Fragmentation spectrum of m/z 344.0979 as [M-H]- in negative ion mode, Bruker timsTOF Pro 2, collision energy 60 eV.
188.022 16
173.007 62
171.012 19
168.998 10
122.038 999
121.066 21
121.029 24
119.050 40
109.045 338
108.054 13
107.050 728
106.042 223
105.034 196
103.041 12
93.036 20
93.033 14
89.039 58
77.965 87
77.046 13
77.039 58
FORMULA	C15H20FNO5S
GROUPS	carboxylic acid, alcohol, sulfonamide, benzene ring, pyrrolidine, aryl fluoride
SMILES	Cc1cc(C(=O)O)c(F)c(S(=O)(=O)N2CC(C)C(C)(CO)C2)c1
